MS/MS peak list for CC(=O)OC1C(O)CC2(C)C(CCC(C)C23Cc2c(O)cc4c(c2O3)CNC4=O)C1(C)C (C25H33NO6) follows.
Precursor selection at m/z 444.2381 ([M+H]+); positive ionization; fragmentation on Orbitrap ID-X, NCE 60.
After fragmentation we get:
|| m/z || int ||
|| 67.0542 || 0.05 ||
|| 69.0699 || 0.07 ||
|| 79.0542 || 0.05 ||
|| 81.0698 || 0.14 ||
|| 93.0700 || 0.10 ||
|| 95.0855 || 0.21 ||
|| 105.0698 || 0.06 ||
|| 107.0855 || 0.17 ||
|| 109.1011 || 0.05 ||
|| 119.0855 || 0.07 ||
|| 121.1012 || 0.10 ||
|| 122.0238 || 0.08 ||
|| 133.1013 || 0.06 ||
|| 149.1328 || 0.04 ||
|| 150.0550 || 0.04 ||
|| 178.0501 || 1.00 ||
|| 187.0755 || 0.27 ||
|| 216.0659 || 0.15 ||
|| 218.0816 || 0.08 ||
|| 230.0815 || 0.49 ||
